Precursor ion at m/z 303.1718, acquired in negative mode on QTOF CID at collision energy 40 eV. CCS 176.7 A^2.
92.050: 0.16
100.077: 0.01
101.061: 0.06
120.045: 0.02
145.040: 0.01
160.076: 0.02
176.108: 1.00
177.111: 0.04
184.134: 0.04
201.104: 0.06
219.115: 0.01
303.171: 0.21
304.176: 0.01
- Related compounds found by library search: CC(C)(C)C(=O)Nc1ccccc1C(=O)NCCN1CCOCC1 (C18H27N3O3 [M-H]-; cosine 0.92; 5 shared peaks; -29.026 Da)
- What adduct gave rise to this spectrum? [M-H]-
- Deduce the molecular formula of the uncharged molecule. C17H24N2O3
- Formula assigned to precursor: C17H23N2O3-
- Connectivity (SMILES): C1OCCC1CNC(=O)c1ccccc1NC(=O)C(C)(C)C
